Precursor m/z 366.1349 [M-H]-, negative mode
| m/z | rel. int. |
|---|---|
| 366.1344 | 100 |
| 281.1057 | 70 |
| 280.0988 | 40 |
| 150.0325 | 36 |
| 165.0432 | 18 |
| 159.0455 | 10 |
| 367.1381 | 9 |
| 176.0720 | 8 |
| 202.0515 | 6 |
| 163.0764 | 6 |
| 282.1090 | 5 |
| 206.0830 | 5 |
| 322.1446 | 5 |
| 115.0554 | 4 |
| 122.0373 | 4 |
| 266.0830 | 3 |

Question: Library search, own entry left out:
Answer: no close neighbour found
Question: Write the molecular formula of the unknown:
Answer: C21H21NO5
Question: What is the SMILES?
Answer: C=CCOc1ccc(C(=O)NC2(C(=O)O)Cc3ccccc3C2)cc1OC
Question: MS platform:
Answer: Bruker timsTOF Pro 2
Question: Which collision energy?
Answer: 20 eV
Question: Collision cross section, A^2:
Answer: 200.5
